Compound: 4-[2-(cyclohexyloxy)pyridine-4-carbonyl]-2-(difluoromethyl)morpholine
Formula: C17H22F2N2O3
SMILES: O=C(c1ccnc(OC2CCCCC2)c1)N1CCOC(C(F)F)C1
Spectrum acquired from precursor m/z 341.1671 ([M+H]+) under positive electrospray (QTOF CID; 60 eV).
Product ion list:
76.0196  29;
94.0298  31;
95.0375  50;
96.0455  61;
106.0297  28;
164.0527  100;
241.0792  43;
259.0901  67
Ion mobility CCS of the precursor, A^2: 181.5
